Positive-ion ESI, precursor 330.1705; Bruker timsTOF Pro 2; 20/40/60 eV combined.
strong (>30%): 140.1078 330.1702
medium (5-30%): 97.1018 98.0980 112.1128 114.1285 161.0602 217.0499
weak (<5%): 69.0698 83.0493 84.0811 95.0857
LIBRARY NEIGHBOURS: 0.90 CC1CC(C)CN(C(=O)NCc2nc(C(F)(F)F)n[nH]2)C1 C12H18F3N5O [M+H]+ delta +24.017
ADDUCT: [M+H]+
NEUTRAL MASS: 329.1627
FORMULA: C19H23NO4
RDBE: 9
GROUPS: amide, methoxy, benzene ring, piperidine
SMILES: COc1ccc2c(CC(=O)N3CC(C)CC(C)C3)cc(=O)oc2c1
